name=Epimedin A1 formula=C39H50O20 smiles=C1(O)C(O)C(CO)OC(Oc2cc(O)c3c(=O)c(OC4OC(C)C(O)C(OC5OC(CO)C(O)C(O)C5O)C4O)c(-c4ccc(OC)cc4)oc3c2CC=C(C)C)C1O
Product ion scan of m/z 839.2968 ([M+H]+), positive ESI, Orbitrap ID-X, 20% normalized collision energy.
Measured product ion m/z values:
69.033|3% [C4H5O+]  71.049|3% [C4H7O+]  85.028|35% [C4H5O2+]  91.038|3% [C3H7O3+]  97.028|5% [C5H5O2+]  109.028|2% [C6H5O2+]  127.038|13% [C6H7O3+]  129.054|6% [C6H9O3+]  133.049|5% [C5H9O4+]  145.049|32% [C6H9O4+]  147.064|3% [C6H11O4+]  163.059|7% [C6H11O5+]  179.055|4% [C6H11O6+]  255.085|3% [C12H15O6+]  273.096|2% [C12H17O7+]  313.070|6%  369.133|100% [C21H21O6+]  531.185|53% [C27H31O11+]
